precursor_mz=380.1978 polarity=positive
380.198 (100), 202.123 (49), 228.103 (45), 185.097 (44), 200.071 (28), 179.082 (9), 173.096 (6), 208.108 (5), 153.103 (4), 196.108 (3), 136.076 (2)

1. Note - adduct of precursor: [M+H]+
2. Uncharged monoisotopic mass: 379.1896
3. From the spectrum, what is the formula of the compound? C22H25N3O3
4. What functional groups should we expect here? methoxy, urea, benzene ring, pyridine, piperidine
5. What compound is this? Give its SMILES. N1(C(=O)NCCc2cccnc2OC)CCC2(C=Cc3ccccc3O2)CC1
6. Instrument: Bruker timsTOF Pro 2
7. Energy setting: 20 eV
8. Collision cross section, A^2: 194.9
